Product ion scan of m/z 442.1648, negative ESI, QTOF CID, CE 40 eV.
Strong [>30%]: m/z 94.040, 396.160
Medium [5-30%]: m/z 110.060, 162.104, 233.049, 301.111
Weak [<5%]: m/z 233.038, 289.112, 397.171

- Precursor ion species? [M+HCOO]-
- exact_mass_neutral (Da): 397.1669
- Possible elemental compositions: C21H24ClN5O (-0.9 ppm), C18H24FN3O6 (+4.2 ppm), C21H23N3O5 (+7.1 ppm); 104 CHNOPSFCl formulas within 10 ppm
- What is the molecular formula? C21H24ClN5O
- Resolved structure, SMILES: Cn1cc(CCNC(=O)C2CCN(c3cnccn3)CC2)c2ccc(Cl)cc21
